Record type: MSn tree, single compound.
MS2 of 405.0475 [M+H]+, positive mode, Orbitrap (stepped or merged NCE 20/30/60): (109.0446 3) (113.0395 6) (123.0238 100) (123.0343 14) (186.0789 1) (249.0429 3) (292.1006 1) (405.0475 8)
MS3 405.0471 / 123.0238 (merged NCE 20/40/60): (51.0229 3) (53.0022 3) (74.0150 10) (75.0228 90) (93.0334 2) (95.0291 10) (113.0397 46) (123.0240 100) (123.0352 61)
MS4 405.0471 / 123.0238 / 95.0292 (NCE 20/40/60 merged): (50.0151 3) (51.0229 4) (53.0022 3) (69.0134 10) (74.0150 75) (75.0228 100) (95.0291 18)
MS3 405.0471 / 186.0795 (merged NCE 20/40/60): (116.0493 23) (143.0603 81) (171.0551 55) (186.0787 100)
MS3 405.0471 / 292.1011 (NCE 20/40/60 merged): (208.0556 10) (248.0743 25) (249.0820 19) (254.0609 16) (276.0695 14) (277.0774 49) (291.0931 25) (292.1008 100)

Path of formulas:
C19H15ClFN2O3S+, minus C12H11ClN2O2S gives C7H4FO+, minus CO gives C6H4F+
Q: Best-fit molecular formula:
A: C19H14ClFN2O3S
Q: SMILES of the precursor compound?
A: c1cn(-c2ccc(OC)c(Cl)c2)c(=O)c(SCC(=O)c2ccc(F)cc2)n1
